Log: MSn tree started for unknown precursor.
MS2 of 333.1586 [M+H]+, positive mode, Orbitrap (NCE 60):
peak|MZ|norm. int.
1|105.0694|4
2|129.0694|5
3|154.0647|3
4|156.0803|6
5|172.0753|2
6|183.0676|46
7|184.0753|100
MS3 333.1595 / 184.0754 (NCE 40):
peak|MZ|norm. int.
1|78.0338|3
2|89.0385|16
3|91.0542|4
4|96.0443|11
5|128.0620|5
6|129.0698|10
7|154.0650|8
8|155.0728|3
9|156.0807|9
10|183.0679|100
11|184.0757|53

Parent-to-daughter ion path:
C21H21N2O2+, minus C9H11NO gives C12H10NO+
Assigned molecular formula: C21H20N2O2
Predicted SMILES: Cc1cccc(CC(=O)NCc2cccc(Oc3ccccn3)c2)c1
